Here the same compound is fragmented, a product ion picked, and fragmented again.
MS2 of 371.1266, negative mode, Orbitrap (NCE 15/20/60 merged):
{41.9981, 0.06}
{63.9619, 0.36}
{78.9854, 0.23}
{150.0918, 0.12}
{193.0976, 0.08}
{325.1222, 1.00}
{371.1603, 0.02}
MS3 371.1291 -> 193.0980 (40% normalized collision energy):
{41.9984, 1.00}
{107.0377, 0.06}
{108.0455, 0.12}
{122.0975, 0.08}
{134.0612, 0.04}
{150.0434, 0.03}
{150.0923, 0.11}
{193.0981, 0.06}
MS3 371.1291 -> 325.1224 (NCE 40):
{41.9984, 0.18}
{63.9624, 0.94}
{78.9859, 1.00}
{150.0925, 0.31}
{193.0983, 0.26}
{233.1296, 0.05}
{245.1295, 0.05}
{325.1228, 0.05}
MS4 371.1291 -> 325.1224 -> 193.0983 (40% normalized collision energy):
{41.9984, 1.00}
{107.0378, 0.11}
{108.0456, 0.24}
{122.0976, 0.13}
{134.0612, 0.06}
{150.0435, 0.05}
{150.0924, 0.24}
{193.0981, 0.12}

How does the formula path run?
C16H23N2O6S- -(C6H10O4S)-> C10H13N2O2-
C16H23N2O6S- -(CH2O2)-> C15H21N2O4S- -(C5H8O2S)-> C10H13N2O2-
The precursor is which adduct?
[M+HCOO]-
Molecular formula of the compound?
C15H22N2O4S
Compound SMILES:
CC(C)Cc1cc(C(=O)NC2(C)CCS(=O)(=O)C2)cc(=O)[nH]1
